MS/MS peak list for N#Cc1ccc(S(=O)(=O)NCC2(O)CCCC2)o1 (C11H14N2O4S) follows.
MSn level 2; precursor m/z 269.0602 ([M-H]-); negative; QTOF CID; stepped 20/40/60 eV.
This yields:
faint (up to 5%) | 112.0764, 176.0382
moderate (5 to 30%) | 77.9648, 79.0054, 92.0134, 96.0082, 106.0164, 143.9757, 150.0918, 170.9869, 242.0485
intense (over 30%) | 108.0084, 269.0601
CCS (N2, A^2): 168.9
